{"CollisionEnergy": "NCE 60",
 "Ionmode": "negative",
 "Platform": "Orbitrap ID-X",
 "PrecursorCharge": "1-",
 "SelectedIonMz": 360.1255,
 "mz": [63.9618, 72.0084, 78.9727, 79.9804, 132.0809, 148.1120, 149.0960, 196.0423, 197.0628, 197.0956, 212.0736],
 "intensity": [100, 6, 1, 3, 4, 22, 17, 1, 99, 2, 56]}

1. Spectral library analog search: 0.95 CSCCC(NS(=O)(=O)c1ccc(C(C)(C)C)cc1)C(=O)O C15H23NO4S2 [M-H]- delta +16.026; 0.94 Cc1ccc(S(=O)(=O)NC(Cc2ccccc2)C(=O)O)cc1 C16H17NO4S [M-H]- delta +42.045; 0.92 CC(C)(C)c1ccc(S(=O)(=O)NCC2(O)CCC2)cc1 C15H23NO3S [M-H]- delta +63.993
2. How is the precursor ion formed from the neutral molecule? [M-H]-
3. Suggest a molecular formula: C19H23NO4S
4. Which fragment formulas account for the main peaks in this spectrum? 212.0736 C10H14NO2S-, 197.0628 C10H13O2S-, 132.0809 C9H10N-, 72.0084 C2H2NO2-, 63.9618 O2S-
5. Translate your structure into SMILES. CC(C)(C)c1ccc(S(=O)(=O)NC(Cc2ccccc2)C(=O)O)cc1
6. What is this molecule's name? ((4-(tert-butyl)phenyl)sulfonyl)phenylalanine
